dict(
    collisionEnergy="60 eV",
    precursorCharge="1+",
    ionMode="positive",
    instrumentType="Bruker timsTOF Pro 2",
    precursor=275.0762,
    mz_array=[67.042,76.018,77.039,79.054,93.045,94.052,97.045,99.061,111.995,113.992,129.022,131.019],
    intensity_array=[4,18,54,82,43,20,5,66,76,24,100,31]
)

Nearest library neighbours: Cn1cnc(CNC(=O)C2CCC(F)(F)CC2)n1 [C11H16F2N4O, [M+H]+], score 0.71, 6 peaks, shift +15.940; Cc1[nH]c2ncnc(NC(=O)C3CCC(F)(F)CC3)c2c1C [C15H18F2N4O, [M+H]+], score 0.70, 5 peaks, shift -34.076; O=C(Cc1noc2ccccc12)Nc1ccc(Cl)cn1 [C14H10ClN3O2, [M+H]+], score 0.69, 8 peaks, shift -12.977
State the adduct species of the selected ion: [M+H]+
Which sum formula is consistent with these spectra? C12H13ClF2N2O
Structure, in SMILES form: O=C(Nc1ncccc1Cl)C1CCC(F)(F)CC1
Best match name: N-(3-chloropyridin-2-yl)-4,4-difluorocyclohexane-1-carboxamide
